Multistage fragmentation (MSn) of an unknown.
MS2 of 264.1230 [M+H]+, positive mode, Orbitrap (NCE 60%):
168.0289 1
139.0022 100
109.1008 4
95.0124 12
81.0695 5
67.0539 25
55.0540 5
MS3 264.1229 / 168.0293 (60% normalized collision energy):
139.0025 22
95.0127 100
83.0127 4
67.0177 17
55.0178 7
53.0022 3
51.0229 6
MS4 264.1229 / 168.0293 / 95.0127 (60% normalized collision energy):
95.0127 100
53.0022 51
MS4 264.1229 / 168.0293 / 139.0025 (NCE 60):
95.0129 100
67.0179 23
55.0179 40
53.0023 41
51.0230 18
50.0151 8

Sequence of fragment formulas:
C14H18NO4+, minus C7H12 gives C7H6NO4+, minus C2H3NO2 gives C5H3O2+
C14H18NO4+, minus C7H12 gives C7H6NO4+, minus CH3N gives C6H3O4+
1. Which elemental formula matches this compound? C14H17NO4
2. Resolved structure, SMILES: O=C(O)c1ccc(C(=O)N2CC3CCCCC3C2)o1
